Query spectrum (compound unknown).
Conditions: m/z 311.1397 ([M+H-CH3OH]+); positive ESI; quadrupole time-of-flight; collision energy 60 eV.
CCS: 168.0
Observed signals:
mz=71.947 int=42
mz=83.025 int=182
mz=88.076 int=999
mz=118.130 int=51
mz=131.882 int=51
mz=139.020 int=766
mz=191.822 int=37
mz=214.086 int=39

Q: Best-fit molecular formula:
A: C19H22N2O4
Q: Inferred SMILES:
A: COc1cccc(C2CC(O)CN2C(=O)c2coc(C3CCC3)n2)c1
